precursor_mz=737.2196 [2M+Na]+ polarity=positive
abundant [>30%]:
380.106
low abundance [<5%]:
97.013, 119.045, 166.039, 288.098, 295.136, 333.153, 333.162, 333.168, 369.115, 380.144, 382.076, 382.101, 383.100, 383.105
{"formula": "C18H19N3O3S", "smiles": "C(=O)(c1nn(C)c(=O)c2ccccc12)N(CCOC)Cc1cccs1", "name": "N-(2-methoxyethyl)-3-methyl-4-oxo-N-[(thiophen-2-yl)methyl]-3,4-dihydrophthalazine-1-carboxamide", "instrument": "Bruker timsTOF Pro 2", "collision_energy": "60 eV", "ccs": "259.4"}
